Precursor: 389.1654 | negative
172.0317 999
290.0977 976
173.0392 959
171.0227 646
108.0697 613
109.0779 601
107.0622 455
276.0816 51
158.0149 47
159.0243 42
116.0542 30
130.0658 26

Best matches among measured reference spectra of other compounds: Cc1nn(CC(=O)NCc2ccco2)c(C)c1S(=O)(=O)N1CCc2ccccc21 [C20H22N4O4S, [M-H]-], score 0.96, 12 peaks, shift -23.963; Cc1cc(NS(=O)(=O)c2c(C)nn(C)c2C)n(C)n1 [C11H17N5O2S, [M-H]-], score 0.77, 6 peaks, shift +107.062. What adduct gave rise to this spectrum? [M-H]-. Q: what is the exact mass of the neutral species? 390.1726. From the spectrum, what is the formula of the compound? C19H26N4O3S. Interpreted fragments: 290.0977 C14H16N3O2S-, 276.0816 C13H14N3O2S-, 173.0392 C6H9N2O2S-, 171.0227 C6H7N2O2S-, 158.0149 C5H6N2O2S-, 109.0779 C6H9N2-, 108.0697 C6H8N2-, 107.0622 C6H7N2-. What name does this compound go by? N-(butan-2-yl)-2-[4-(2,3-dihydro-1H-indole-1-sulfonyl)-3,5-dimethyl-1H-pyrazol-1-yl]acetamide. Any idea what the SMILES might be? CCC(C)NC(=O)Cn1nc(C)c(S(=O)(=O)N2CCc3ccccc32)c1C. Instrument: Bruker timsTOF Pro 2. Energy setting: 40 eV. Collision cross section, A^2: 187.8.
